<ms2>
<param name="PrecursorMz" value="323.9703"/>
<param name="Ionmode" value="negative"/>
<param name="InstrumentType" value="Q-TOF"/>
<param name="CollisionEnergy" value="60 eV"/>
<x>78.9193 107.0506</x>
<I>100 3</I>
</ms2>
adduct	[M-H]-
formula	C13H12BrNO2S
fragments	107.0506 C7H7O-; 78.9193 Br-
diagnostic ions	78.9193 = bromide
groups	amide, phenol, benzene ring, thiophene, aryl bromide
smiles	CN(Cc1cccc(O)c1)C(=O)c1csc(Br)c1
